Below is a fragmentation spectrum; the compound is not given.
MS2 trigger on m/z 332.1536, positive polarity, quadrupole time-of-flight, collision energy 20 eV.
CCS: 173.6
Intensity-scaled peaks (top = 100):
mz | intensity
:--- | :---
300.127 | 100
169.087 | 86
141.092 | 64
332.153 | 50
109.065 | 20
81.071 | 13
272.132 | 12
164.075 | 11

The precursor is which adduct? [M+H]+
Proposed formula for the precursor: C15H26NO5S+
Based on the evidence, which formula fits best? C15H25NO5S
RDBE: 4
Q: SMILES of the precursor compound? COC(=O)C1CCC(C(=O)N2CCC(C)S(=O)(=O)CC2)CC1
